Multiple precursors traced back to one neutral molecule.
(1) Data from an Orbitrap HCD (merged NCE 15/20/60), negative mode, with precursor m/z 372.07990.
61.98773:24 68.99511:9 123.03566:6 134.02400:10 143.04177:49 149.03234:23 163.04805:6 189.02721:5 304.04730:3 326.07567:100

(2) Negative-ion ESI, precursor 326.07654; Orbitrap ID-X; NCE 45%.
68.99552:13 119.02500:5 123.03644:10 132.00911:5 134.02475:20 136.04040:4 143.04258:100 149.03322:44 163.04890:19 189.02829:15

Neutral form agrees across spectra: 327.0817 from 372.07990 as [M+HCOO]-, 327.0838 from 326.07654 as [M-H]-.
Which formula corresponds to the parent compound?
C14H12F3N3O3
Fragment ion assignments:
from the [M+HCOO]- precursor, 149.03234 C5H4F3N2-, 143.04177 C6H5F2N2-, 134.02400 C7H4NO2-, 123.03566 C6H4FN2-, 68.99511 CF3-
Any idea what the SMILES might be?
Cc1cc(C(F)(F)F)nn1CC(=O)Nc1ccc2c(c1)OCO2
